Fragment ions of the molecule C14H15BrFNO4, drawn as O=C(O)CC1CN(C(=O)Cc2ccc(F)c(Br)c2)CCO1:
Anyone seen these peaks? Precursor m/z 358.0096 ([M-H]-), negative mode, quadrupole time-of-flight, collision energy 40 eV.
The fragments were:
78.919 0.43 = Br-; 100.077 0.04 = C5H10NO-; 144.066 1.00 = C6H10NO3-; 186.957 0.09 = C7H5BrF-; 212.936 0.69 = C8H3BrFO-
